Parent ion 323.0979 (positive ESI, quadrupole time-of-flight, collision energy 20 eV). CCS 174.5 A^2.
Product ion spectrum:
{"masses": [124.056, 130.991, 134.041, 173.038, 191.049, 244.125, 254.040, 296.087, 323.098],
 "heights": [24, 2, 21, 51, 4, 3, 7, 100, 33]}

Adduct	[M+H]+
Formula	C14H15FN4O2S
Smiles	CC(C)n1cnc(S(=O)(=O)NC(C#N)c2ccccc2F)c1
Name	N-[cyano(2-fluorophenyl)methyl]-1-(propan-2-yl)-1H-imidazole-4-sulfonamide
